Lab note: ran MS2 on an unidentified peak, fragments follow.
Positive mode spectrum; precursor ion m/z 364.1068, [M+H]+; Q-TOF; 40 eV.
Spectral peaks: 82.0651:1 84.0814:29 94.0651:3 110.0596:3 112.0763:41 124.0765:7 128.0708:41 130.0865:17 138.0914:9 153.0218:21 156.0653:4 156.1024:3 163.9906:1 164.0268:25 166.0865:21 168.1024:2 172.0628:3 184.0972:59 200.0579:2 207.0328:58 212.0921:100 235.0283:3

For [M+H]+ the neutral molecule weighs 364.1068 - 1.0073 = 363.0995.
Formula: C17H18ClN3O4, +2.6 ppm, RDBE 10 (one of 109 candidates at 10 ppm).
Here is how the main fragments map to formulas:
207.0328 C10H8ClN2O+, loss of C7H11NO3
184.0972 C9H14NO3+, loss of C8H5ClN2O
166.0865 C9H12NO2+, loss of C8H7ClN2O2
153.0218 C7H6ClN2+, loss of C10H13NO4
138.0914 C8H12NO+, loss of C9H7ClN2O3
130.0865 C6H12NO2+, loss of C11H7ClN2O2
128.0708 C6H10NO2+, loss of C11H9ClN2O2
112.0763 C6H10NO+, loss of C11H9ClN2O3
84.0814 C5H10N+, loss of C12H9ClN2O4; tetrahydropyridinium (piperidine type)
Proposed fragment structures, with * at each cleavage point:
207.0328 *CCc1nc(-c2ccc(Cl)cc2)no1
184.0972 *CCC(=O)N1CCCC(C(=O)O)C1
166.0865 *CCC(=O)N1CCCC(C(*)=O)C1
138.0914 *CCC(=O)N1CCCC(*)C1
This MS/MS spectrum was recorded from O=C(O)C1CCCN(C(=O)CCc2nc(-c3ccc(Cl)cc3)no2)C1, which has the formula C17H18ClN3O4.
